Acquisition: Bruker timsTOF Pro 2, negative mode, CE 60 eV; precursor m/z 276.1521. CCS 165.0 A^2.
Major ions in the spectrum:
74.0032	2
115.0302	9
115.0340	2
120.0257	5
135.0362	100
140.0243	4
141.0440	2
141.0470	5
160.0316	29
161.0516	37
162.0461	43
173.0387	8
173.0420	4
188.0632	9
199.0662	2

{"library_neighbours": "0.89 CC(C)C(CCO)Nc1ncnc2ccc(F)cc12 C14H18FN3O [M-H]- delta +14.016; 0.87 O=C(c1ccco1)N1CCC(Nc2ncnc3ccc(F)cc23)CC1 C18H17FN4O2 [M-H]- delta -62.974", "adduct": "[M-H]-", "neutral_mass": "277.1590", "formula": "C15H20FN3O", "fragments": "162.0461 C8H5FN3-, 161.0516 C9H6FN2-, 160.0316 C8H3FN3-", "smiles": "CCC(CC(C)CO)Nc1ncnc2ccc(F)cc12"}
